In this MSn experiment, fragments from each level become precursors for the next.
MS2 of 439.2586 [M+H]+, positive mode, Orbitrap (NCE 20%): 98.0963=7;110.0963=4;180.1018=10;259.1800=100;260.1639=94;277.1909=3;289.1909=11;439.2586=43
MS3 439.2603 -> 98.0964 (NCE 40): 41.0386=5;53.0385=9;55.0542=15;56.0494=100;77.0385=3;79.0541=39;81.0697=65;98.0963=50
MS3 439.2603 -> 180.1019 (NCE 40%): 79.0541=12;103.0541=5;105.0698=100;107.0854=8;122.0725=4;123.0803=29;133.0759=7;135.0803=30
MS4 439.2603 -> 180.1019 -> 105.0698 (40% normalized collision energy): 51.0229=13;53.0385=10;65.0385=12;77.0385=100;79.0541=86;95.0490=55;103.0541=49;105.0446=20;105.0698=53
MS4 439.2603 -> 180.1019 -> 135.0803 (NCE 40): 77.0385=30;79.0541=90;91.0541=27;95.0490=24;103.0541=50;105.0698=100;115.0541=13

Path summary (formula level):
C26H35N2O4+ -(C20H23NO4)-> C6H12N+
C26H35N2O4+ -(C16H21NO2)-> C10H14NO2+ -(C2H5NO2)-> C8H9+
C26H35N2O4+ -(C16H21NO2)-> C10H14NO2+ -(CH3NO)-> C9H11O+
Formula: C26H34N2O4
Smiles: Cc1ccc(C)c(OCC(=O)NC2CCCCC2NC(=O)COc2cc(C)ccc2C)c1
